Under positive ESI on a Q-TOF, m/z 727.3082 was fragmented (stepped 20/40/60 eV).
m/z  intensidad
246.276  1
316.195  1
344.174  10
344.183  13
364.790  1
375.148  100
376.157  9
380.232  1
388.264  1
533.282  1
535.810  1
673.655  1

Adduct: [2M+Na]+
Formula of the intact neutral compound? C18H22F2N2O3
